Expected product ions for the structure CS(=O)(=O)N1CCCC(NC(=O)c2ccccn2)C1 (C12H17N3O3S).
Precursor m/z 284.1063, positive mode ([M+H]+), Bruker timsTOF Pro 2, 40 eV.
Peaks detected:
78.034(24) = C5H4N+
82.065(6) = C5H8N+
83.073(9) = C5H9N+
84.081(100) = C5H10N+
105.045(8) = C6H5N2+
106.029(7) = C6H4NO+
108.012(17) = C2H6NO2S+
162.059(35) = C6H12NO2S+
CCS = 158.9
